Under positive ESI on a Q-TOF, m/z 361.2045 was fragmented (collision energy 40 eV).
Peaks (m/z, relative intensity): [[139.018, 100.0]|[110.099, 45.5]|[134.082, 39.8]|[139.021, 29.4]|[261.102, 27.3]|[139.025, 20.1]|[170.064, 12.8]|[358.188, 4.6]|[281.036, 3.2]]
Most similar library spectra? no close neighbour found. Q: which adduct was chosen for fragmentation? [M+H]+. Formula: C19H25FN4O2. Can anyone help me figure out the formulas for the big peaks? 170.064 C8H9FNO2+, 139.021 C7H4FO2+, 110.099 C7H12N+. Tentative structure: CN(CC1CCCN(C)C1c1ccnn1C)C(=O)c1ccc(O)cc1F.
